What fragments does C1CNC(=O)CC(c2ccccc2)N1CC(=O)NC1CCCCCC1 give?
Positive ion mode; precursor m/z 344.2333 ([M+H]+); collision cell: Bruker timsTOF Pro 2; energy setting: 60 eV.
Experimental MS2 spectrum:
#Peak m/z,Height (%)
70.0288,5
72.0444,2
77.0388,15
99.0555,48
103.0545,100
105.0683,2
130.0657,5
131.0496,77
174.0921,16
185.1074,3
